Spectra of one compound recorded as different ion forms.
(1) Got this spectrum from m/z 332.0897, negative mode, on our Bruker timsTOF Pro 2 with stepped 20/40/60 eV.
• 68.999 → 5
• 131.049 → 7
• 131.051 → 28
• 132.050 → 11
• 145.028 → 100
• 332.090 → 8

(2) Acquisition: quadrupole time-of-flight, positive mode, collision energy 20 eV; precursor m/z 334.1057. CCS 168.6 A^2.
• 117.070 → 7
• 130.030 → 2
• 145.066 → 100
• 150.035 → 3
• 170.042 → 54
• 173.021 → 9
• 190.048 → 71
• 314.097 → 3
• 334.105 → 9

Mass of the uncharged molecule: 333.0970 from 332.0897 as [M-H]-, 333.0984 from 334.1057 as [M+H]+.
Assigned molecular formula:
C18H14F3NO2
Top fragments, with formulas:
from the [M+H]+ precursor, 314.097 C18H14F2NO2+; 190.048 C8H7F3NO+; 173.021 C8H4F3O+; 150.035 C8H5FNO+
Structural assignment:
O=C(NCCc1cc2ccccc2o1)c1ccccc1C(F)(F)F
Record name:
N-[2-(1-benzofuran-2-yl)ethyl]-2-(trifluoromethyl)benzamide
